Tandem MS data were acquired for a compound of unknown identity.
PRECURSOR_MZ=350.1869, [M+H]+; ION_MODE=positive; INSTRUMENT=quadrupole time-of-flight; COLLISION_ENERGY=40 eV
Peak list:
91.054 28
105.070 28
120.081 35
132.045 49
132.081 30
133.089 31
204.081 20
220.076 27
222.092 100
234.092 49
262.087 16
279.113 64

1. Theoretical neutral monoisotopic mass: 349.1790
2. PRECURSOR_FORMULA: C21H24N3O2+
3. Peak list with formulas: 279.113 C17H15N2O2+; 234.092 C16H12NO+; 222.092 C15H12NO+; 132.045 C8H6NO+; 120.081 C8H10N+
4. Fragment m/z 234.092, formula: C16H12NO+
5. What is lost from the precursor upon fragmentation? C4H9N (pyrrolidine) to 279.113
6. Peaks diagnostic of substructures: 91.054 = benzyl/tropylium
7. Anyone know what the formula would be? C21H23N3O2
8. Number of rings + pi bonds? 12
9. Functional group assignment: amide, tertiary amine, nitrile, benzene ring, pyrrolidine
10. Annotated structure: N#Cc1cccc(OCC(=O)NCc2cccc(CN3CCCC3)c2)c1
11. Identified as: 2-(3-cyanophenoxy)-N-({3-[(pyrrolidin-1-yl)methyl]phenyl}methyl)acetamide
